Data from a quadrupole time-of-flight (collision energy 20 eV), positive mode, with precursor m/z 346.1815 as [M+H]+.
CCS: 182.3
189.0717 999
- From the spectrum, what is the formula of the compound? C20H24FNO3
- Which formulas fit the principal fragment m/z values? 189.0717 C12H10FO+
- Detected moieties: carboxylic acid; tertiary amine; benzene ring; piperidine; furan; aryl fluoride
- Report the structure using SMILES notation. Cc1cc(F)ccc1-c1ccc(CN2CCCC(CCC(=O)O)C2)o1
